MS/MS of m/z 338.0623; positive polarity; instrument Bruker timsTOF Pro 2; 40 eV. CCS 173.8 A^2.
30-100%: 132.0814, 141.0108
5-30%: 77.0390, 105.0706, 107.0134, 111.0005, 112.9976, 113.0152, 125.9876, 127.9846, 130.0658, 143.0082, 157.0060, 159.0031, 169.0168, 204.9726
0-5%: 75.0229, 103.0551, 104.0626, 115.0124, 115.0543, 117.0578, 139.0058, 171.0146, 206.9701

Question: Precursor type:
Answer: [M+H]+
Question: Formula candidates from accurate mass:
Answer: C15H8FN7S (+1.3 ppm), C16H16ClNO3S (+3.2 ppm), C10H11N9OS2 (+6.6 ppm), C13H11F4NO5 (-6.9 ppm); 95 CHNOPSFCl formulas within 10 ppm
Question: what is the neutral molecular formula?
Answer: C16H16ClNO3S
Question: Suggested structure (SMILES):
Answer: COc1cc(S(=O)(=O)N2CCc3ccccc3C2)ccc1Cl
